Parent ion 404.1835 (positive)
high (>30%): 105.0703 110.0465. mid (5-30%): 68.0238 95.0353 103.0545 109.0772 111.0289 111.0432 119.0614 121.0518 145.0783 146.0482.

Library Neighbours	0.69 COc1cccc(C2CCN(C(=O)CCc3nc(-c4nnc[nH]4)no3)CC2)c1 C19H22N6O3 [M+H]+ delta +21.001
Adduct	[M+H]+
Neutral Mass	403.1757
Formula	C21H21N7O2
Fragments	146.0482 C6H4N5+, 110.0465 C3H4N5+, 105.0703 C8H9+
Name	N-{4-[(1-phenylethyl)amino]phenyl}-3-[3-(4H-1,2,4-triazol-3-yl)-1,2,4-oxadiazol-5-yl]propanamide
Smiles	c1(NC(=O)CCc2nc(-c3nnc[nH]3)no2)ccc(NC(C)c2ccccc2)cc1
Instrument	Bruker timsTOF Pro 2
Collision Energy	60 eV
Ccs	195.1
